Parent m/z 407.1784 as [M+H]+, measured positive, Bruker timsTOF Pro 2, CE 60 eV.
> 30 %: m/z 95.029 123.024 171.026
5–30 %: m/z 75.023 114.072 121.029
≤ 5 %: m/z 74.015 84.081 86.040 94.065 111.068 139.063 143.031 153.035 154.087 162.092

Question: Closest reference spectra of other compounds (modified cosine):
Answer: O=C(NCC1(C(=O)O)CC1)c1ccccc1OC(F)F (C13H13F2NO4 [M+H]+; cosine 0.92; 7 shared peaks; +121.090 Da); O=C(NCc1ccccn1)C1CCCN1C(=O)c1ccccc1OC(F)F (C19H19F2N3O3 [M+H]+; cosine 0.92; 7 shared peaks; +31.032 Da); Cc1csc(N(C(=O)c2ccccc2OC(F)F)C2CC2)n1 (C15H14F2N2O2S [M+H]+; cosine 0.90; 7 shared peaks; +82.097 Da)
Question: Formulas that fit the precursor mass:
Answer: C15H30Cl2F2N4O2 (-0.7 ppm), C21H24F2N2O4 (+1.7 ppm), C26H27ClO2 (+2.9 ppm), C13H28F2N4O6S (+3.4 ppm), C17H31N2O5PS (+4.9 ppm); 141 CHNOPSFCl formulas within 10 ppm
Question: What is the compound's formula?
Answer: C21H24F2N2O4
Question: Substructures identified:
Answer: amide, methoxy, aniline nitrogen, benzene ring, piperidine
Question: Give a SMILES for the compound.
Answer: COc1cc(NC2CCCN(C(=O)c3ccccc3OC(F)F)C2)cc(OC)c1
